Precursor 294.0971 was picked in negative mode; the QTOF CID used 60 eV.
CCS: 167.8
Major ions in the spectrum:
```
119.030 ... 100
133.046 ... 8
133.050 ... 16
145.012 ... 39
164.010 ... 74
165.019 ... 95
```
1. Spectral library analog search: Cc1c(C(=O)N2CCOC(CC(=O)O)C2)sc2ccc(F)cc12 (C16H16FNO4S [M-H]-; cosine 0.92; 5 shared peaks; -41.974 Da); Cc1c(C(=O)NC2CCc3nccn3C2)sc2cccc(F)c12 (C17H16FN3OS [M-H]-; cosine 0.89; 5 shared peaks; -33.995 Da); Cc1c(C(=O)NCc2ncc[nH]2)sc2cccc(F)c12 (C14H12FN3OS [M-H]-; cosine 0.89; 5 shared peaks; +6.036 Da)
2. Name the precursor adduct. [M-H]-
3. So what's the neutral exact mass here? 295.1042
4. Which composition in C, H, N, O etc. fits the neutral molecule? C15H18FNO2S
5. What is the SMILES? Cc1c(C(=O)NC(C)(C)CCO)sc2cccc(F)c12
6. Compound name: 4-fluoro-N-(4-hydroxy-2-methylbutan-2-yl)-3-methyl-1-benzothiophene-2-carboxamide
